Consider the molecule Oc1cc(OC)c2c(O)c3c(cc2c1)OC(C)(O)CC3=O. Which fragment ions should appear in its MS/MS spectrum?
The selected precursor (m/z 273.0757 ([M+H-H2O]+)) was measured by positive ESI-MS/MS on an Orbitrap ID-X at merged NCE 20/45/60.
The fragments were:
+++ > 30 % | 273.076	258.053
++ 5–30 % | 230.058	201.055	190.027
+ ≤ 5 % | 218.022	162.032	202.063
